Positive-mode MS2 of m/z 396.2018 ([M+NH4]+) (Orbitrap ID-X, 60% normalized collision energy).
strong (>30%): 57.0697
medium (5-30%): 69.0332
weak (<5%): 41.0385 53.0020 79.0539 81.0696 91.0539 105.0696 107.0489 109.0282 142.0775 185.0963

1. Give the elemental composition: C20H26O7
2. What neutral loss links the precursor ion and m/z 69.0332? C16H25NO6
3. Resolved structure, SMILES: C=C1C(=O)OC2C1CC(=O)C(C)C(O)(C(=O)C=CC)C2OC(=O)C(C)CC
4. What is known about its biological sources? Ratibida columnifera
